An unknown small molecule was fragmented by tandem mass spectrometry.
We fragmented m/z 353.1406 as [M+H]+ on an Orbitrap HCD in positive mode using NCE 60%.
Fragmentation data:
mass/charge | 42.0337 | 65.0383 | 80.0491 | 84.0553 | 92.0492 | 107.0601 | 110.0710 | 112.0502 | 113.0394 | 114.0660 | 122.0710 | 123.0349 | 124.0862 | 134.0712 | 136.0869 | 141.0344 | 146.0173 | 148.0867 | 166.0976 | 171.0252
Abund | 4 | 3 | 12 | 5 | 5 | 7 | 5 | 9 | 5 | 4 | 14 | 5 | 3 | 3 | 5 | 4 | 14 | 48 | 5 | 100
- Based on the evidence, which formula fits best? C16H18F2N4O3
- 2D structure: COc1ccc(F)c(C(=O)NCC2CCC(c3n[nH]c(C)n3)O2)c1F
